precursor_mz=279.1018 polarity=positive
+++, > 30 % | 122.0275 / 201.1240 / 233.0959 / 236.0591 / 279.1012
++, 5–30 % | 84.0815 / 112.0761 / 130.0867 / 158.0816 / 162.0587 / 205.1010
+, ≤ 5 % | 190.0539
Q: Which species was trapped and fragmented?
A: [M+H]+
Q: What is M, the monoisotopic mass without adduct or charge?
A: 278.0936
Q: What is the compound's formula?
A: C10H18N2O5S
Q: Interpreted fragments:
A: 236.0591 C8H14NO5S+, 233.0959 C9H17N2O3S+, 205.1010 C8H17N2O2S+, 201.1240 C9H17N2O3+, 158.0816 C7H12NO3+, 130.0867 C6H12NO2+, 122.0275 C3H8NO2S+, 84.0815 C5H10N+
Q: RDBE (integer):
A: 3
Q: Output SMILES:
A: CN(CC(=O)N1CCC(C)(C(=O)O)C1)S(C)(=O)=O
Q: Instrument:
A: Bruker timsTOF Pro 2
Q: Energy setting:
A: 20 eV
Q: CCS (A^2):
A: 158.9
